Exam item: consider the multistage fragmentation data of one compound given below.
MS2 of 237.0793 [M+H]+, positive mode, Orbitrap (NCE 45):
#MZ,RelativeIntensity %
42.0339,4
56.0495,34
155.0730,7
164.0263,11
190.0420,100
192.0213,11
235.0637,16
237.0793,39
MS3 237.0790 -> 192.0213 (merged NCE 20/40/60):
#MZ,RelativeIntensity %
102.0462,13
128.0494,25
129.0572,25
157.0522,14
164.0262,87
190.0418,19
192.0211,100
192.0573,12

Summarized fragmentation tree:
C12H14ClN2O+ -(C2H7N)-> C10H7ClNO+
formula: C12H13ClN2O
smiles: O=C1Nc2cc(Cl)ccc2C12CCNCC2
